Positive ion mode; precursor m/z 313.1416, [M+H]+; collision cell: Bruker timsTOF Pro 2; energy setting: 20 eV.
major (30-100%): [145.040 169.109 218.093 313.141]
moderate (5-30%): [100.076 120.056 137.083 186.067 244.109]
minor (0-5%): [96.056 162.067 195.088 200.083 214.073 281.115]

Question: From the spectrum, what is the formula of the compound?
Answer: C15H16N6O2
Question: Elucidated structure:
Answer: COC1CC(c2ncn[nH]2)N(C(=O)c2n[nH]c3ccccc23)C1
